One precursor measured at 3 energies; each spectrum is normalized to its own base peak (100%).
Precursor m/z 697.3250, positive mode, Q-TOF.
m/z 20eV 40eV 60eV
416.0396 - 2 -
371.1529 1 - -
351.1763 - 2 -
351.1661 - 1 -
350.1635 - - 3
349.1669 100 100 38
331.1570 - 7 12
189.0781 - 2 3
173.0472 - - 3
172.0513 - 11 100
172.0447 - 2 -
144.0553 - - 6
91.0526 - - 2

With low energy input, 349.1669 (C20H21N4O2+) is the prominent product ion; with high energy input, 172.0513 (C9H6N3O+) is.
1. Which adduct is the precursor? [2M+H]+
2. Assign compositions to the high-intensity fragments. 349.1669 C20H21N4O2+, 331.1570 C20H19N4O+, 172.0513 C9H6N3O+
3. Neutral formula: C20H20N4O2
4. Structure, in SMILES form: O=C(c1cccc(-n2cncn2)c1)N1CCC(CO)(c2ccccc2)C1
